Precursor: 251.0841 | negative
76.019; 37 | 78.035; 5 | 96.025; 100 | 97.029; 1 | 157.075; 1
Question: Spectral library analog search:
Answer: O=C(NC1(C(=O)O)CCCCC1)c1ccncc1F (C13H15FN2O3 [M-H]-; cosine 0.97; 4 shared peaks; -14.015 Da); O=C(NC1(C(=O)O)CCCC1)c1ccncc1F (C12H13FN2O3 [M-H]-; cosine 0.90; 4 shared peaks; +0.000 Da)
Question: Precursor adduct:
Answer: [M-H]-
Question: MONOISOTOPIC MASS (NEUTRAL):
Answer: 252.0910
Question: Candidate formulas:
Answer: C13H17O3P (-0.6 ppm), C12H13FN2O3 (+1.4 ppm), C7H14ClFN6O (+4.8 ppm), C11H18ClFO3 (-5.8 ppm); 20 CHNOPSFCl formulas within 10 ppm
Question: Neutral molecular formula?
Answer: C12H13FN2O3
Question: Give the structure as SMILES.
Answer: O=C(O)C1CCCCN1C(=O)c1ccncc1F
Question: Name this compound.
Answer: 1-(3-fluoropyridine-4-carbonyl)piperidine-2-carboxylic acid
Question: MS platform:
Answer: Bruker timsTOF Pro 2
Question: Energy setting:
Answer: 60 eV
